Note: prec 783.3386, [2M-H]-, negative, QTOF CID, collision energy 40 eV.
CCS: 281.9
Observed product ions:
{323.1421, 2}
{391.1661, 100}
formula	C23H24N2O4
groups	amide, phenol, benzene ring, furan
smiles	Cc1ccc(C(=O)Nc2cc(C(C)(C)C)ccc2O)cc1NC(=O)c1ccco1
